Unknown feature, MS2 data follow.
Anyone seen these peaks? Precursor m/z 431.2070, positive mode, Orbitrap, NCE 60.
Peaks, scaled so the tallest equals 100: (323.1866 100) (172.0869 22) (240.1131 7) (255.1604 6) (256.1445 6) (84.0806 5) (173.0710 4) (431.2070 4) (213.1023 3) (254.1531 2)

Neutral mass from [M+H]+: 431.2070 - 1.0073 = 430.1997 Da.
Only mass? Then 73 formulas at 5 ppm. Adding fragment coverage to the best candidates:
C20H27ClN8O +0.2 ppm, 100%
C19H27N8O2P +0.6 ppm, 100%
C15H24F2N10O3 -0.9 ppm, 95%
C25H26N4O3 -1.8 ppm, 100%
C18H23FN10O2 +1.8 ppm, 100%
Fragment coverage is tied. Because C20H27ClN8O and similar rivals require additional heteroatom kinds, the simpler C25H26N4O3 is chosen (-1.8 ppm; RDBE 15).
Given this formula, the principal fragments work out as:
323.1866 C19H23N4O+, loss of C6H4O2
255.1604 C15H19N4+, loss of C10H8O3
240.1131 C14H14N3O+, loss of C11H13NO2
172.0869 C10H10N3+, loss of C15H17NO3
84.0806 C5H10N+, loss of C20H17N3O3; tetrahydropyridinium (piperidine type)
Confirmed: CC1Oc2ccccc2OC1C(=O)Nc1ccc(-c2ccc(N3CCCCC3)nn2)cc1 (C25H26N4O3).
